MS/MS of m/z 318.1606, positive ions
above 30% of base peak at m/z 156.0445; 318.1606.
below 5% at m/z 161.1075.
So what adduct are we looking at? [M+H]+. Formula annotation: C20H19N3O. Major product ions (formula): 161.1075 C10H13N2+, 156.0445 C10H6NO+. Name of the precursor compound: (isoquinolin-4-yl)(4-phenylpiperazin-1-yl)methanone. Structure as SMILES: O=C(c1cncc2ccccc12)N1CCN(c2ccccc2)CC1. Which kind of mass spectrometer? Orbitrap ID-X. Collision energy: NCE 20%.
